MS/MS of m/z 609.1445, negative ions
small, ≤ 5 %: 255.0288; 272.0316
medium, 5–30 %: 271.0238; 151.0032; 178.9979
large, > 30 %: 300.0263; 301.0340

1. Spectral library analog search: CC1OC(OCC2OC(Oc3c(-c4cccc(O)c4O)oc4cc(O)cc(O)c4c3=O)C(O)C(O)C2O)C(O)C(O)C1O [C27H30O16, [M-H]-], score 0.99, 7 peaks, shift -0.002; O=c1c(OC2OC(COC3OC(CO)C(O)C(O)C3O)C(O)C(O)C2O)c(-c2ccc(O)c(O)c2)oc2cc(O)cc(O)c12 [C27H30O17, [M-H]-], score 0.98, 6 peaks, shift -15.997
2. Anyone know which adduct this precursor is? [M-H]-
3. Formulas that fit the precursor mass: C24H25ClF6N6O4 (-2.0 ppm), C27H30O16 (-2.6 ppm), C16H28F6N6O10S (+4.3 ppm); 511 CHNOPSFCl formulas within 5 ppm
4. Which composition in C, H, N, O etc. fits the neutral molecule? C27H30O16
5. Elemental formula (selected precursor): C27H29O16-
6. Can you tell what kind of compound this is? Flavonoid glycosides
7. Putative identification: RUTIN
8. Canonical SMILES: CC1OC(OCC2OC(Oc3c(-c4ccc(O)c(O)c4)oc4cc(O)cc(O)c4c3=O)C(O)C(O)C2O)C(O)C(O)C1O
9. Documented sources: Hypericum perforatum, Styphnolobium japonicum, among others
10. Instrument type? Orbitrap ID-X
11. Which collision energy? NCE 45%
